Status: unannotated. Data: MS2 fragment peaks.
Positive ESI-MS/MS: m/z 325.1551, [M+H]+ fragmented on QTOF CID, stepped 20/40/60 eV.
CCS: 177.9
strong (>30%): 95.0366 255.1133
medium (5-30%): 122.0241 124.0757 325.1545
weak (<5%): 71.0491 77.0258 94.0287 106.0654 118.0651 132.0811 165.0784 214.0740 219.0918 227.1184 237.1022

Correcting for [M+H]+, the parent compound comes out at 325.1551 - 1.0073 = 324.1478 Da.
Candidate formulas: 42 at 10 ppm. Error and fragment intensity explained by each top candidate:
C19H20N2O3 +1.3 ppm, 100%
C14H21ClN6O +4.0 ppm, 94%
C13H21N6O2P +4.5 ppm, 100%
C12H17FN8O2 +6.1 ppm, 100%
Fragment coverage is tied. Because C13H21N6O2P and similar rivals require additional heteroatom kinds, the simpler C19H20N2O3 is chosen (+1.3 ppm; RDBE 11).
Annotated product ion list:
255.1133 C15H15N2O2+, loss of C4H6O
237.1022 C15H13N2O+, loss of C4H8O2
214.0740 C12H10N2O2+, loss of C7H11O
124.0757 C7H10NO+, loss of C12H11NO2
122.0241 C6H4NO2+, loss of C13H17NO
95.0366 C5H5NO+, loss of C14H16NO2
94.0287 C5H4NO+, loss of C14H17NO2
Taken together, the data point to 2-(oxolan-3-yloxy)-N-phenyl-N-(prop-2-en-1-yl)pyridine-4-carboxamide (C19H20N2O3; C=CCN(C(=O)c1ccnc(OC2CCOC2)c1)c1ccccc1).
